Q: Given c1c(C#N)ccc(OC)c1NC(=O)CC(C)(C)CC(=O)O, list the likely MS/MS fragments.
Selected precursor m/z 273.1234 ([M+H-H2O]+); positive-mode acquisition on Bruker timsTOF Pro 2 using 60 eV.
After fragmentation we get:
63.0225;4 [C5H3+],
76.0186;4,
77.0256;24,
77.0388;4 [C6H5+],
83.0492;15 [C5H7O+],
89.0262;10 [C6H3N+],
90.0340;26 [C6H4N+],
92.0496;24 [C6H6N+],
102.0332;17 [C7H4N+],
104.0372;78 [C6H4N2+],
107.0356;3,
116.0372;31 [C7H4N2+],
117.0447;19 [C7H5N2+],
118.0524;4 [C7H6N2+],
119.0372;6 [C7H5NO+],
119.0612;19 [C7H7N2+],
132.0313;4 [C7H4N2O+],
134.0471;15 [C7H6N2O+],
158.0475;6 [C9H6N2O+],
160.0268;100 [C8H4N2O2+]
CCS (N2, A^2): 167.8
